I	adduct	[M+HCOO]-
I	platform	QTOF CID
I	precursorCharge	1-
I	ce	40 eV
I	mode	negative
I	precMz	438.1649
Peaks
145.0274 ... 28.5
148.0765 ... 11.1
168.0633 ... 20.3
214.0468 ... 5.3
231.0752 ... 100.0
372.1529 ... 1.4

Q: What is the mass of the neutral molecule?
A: 393.1664
Q: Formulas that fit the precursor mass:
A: C20H22F3N3O2 (+0.7 ppm), C13H22F3N9S (-1.0 ppm), C16H31Cl2F2NO3 (+4.6 ppm), C17H23N5O6 (+4.7 ppm); 98 CHNOPSFCl formulas within 10 ppm
Q: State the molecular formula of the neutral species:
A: C20H22F3N3O2
Q: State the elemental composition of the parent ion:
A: C21H23F3N3O4-
Q: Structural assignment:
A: c1cc(CNC(=O)NC(C)c2ccc(C(F)(F)F)cc2)ccc1C(=O)NCC
